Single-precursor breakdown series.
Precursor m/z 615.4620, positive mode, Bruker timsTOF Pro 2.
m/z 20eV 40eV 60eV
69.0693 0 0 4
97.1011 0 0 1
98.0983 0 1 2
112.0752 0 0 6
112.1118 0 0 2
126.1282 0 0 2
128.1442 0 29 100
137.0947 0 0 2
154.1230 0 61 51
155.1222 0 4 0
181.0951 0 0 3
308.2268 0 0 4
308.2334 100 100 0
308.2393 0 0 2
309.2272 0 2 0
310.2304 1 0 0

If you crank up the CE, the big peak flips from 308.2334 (C17H30N3O2+) to 128.1442 (C8H18N+).
adduct: [2M+H]+
fragments: 308.2334 C17H30N3O2+; 154.1230 C9H16NO+; 128.1442 C8H18N+
formula: C17H29N3O2
smiles: Cc1noc(C)c1CCCNC(=O)N1CCC(C)CC(C)C1
